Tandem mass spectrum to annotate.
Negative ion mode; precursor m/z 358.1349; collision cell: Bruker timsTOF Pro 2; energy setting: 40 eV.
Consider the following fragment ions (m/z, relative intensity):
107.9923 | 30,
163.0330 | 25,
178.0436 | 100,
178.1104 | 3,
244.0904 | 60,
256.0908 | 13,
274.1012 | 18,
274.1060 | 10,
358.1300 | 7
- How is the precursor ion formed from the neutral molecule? [M-H]-
- Which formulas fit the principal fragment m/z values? 274.1012 C14H16N3OS-; 256.0908 C14H14N3S-; 244.0904 C13H14N3S-; 178.0436 C8H8N3S-; 163.0330 C8H7N2S-
- Which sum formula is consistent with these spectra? C17H21N5O2S
- What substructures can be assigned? thiophene; pyrimidine
- Identify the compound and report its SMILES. CCc1nc(NC(c2nc(C)no2)C2CCOCC2)c2ccsc2n1
